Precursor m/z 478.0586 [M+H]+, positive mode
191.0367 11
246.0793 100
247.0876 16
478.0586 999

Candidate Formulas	C16H11N7O11 (-0.7 ppm), C19H16ClN5O6S (+0.7 ppm), C14H17Cl2N9O4S (+2.5 ppm), C19H18F3NO6S2 (-3.0 ppm), C16H13ClF4N7O2P (+4.2 ppm); 217 CHNOPSFCl formulas within 5 ppm
Formula	C19H16ClN5O6S
Precursor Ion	C19H17ClN5O6S+
Fragments	246.0793 C13H13ClN3+
Name	VR23
Smiles	O=[N+]([O-])c1ccc(S(=O)(=O)N2CCN(c3ccnc4cc(Cl)ccc34)CC2)c([N+](=O)[O-])c1
Instrument	Orbitrap ID-X
Collision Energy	20% (normalized)
